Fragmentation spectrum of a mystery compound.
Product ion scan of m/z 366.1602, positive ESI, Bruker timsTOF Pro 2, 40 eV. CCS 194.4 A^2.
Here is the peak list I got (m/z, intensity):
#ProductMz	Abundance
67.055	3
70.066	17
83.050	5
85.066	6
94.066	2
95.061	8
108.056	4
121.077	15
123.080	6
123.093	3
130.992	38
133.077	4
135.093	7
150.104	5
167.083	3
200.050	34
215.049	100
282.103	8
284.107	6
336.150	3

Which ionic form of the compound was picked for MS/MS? [M+H]+. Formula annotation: C16H23N5O3S. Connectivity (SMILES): O1CCC(n2cc(S(=O)(=O)N3CCCC3c3cnn(C)c3)cn2)CC1. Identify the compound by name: 1-methyl-4-(1-{[1-(oxan-4-yl)-1H-pyrazol-4-yl]sulfonyl}pyrrolidin-2-yl)-1H-pyrazole.
